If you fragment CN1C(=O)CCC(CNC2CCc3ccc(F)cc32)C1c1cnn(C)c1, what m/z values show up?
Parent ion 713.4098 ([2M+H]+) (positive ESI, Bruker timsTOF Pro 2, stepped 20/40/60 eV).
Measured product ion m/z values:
M, 5 to 30% | 115.0556, 121.0761 [C7H9N2+], 135.0609 [C9H8F+]
S, over 30% | 194.1288 [C10H16N3O+], 357.2086 [C20H26FN4O+]
Ion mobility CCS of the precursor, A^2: 260.5
